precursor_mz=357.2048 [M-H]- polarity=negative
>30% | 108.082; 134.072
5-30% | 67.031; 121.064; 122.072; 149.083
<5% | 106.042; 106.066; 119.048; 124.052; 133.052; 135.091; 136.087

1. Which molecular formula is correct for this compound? C18H26N6O2
2. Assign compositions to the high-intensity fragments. 149.083 C7H9N4-, 136.087 C7H10N3-, 134.072 C7H8N3-, 122.072 C6H8N3-, 67.031 C3H3N2-
3. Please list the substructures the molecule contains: amide, pyrazole
4. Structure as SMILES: Cc1n[nH]c(C2CCOC2CN(C)C(=O)c2ccnn2CC2CCC2)n1
5. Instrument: Bruker timsTOF Pro 2
6. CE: 60 eV
7. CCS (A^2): 186.5
